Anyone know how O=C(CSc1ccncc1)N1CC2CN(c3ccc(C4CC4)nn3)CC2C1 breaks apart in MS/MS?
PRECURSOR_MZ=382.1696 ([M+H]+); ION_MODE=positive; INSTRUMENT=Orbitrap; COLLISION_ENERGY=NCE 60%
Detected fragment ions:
m=231.161 i=100
m=229.145 i=91
m=124.022 i=72
m=148.087 i=48
m=152.017 i=41
m=186.103 i=41
m=91.054 i=39
m=162.103 i=32
